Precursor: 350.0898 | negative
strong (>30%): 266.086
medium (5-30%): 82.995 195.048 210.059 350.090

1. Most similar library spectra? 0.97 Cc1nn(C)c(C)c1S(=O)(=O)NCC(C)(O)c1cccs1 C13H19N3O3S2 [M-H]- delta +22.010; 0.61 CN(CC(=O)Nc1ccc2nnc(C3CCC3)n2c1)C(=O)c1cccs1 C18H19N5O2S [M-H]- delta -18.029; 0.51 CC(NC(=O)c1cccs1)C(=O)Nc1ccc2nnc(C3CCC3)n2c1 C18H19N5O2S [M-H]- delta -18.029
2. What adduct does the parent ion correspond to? [M-H]-
3. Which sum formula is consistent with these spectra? C17H21NO3S2
4. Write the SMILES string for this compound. c1(C(C)(O)CNS(=O)(=O)c2ccc3c(c2)CCCC3)cccs1
5. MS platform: Orbitrap ID-X
6. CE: NCE 30%
